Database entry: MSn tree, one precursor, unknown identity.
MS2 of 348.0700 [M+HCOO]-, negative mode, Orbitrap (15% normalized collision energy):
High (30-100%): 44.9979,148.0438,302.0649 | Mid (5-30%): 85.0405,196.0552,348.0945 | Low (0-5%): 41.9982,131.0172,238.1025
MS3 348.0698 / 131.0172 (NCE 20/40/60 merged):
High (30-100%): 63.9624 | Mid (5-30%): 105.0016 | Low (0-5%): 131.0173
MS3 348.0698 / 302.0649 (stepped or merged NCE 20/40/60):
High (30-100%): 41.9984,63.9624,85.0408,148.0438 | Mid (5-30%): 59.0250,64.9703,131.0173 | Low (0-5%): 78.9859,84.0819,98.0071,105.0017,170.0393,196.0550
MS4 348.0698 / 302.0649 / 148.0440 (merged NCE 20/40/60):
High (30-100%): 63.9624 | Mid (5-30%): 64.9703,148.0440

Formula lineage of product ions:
C12H18N3O5S2-, minus C7H11N3O3S gives C5H7O2S-
C12H18N3O5S2-, minus CH2O2 gives C11H16N3O3S2-, minus C6H6N2OS gives C5H10NO2S-
Which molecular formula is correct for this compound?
C11H17N3O3S2
Annotated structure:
CC1CS(=O)(=O)CCN1C(=O)NCCc1nccs1
